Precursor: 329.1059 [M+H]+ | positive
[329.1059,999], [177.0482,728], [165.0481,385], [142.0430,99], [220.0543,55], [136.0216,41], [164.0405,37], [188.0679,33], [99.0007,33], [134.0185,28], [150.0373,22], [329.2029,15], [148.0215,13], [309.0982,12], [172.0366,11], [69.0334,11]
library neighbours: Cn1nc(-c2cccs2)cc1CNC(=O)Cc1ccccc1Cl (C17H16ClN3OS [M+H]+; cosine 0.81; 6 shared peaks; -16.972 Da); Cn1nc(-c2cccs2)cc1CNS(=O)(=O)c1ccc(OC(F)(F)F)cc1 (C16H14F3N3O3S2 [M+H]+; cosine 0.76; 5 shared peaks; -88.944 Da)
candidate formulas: C15H20O6S (+1.7 ppm), C16H16N4O2S (-2.4 ppm), C24H12N2 (-4.3 ppm); 34 CHNOPSFCl formulas within 5 ppm
formula: C16H16N4O2S
groups: amide, thiophene, pyrazole
smiles: Cn1nc(-c2cccs2)cc1CNC(=O)c1cc(C2CC2)on1
instrument: Orbitrap ID-X
collision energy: merged NCE 20/30/45/60
